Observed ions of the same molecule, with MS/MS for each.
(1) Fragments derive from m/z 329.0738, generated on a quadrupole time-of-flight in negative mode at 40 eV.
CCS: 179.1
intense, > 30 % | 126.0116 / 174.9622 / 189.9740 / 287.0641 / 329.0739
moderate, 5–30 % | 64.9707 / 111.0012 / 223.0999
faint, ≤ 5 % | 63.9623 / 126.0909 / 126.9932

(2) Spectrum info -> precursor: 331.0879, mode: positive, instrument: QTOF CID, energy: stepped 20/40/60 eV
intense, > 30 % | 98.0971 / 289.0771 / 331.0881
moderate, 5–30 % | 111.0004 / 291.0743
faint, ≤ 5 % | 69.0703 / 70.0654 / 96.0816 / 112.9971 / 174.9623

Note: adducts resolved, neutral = 330.0811 from 329.0738 as [M-H]-; 330.0806 from 331.0879 as [M+H]+.
Q: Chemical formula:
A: C14H19ClN2O3S
Q: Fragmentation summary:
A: from the [M+H]+ precursor, 289.0771 C12H18ClN2O2S+; 98.0971 C6H12N+; 96.0816 C6H10N+; 69.0703 C5H9+
Q: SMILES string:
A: CC(=O)N1CCC(CNS(=O)(=O)c2cccc(Cl)c2)CC1
